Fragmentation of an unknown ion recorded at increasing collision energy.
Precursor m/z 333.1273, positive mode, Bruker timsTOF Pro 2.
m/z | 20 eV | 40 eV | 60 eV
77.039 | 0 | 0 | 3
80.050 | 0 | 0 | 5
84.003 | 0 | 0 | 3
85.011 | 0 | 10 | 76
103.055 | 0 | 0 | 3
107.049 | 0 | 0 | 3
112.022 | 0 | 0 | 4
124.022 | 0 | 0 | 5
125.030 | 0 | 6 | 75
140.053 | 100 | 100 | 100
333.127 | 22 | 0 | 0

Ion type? [M+H]+
Which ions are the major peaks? 140.053 C7H10NS+, 125.030 C6H7NS+
MolecularFormula: C17H20N2O3S
Enter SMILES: CCc1nc(C(C)NC(=O)CCc2ccc(C(=O)O)cc2)cs1
